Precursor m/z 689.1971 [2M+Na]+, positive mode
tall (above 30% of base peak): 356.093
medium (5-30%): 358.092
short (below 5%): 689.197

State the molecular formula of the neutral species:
C17H19NO4S
Annotate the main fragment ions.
356.093 C17H19NNaO4S+
MS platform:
Bruker timsTOF Pro 2
Which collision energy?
20 eV
CCS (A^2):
253.2
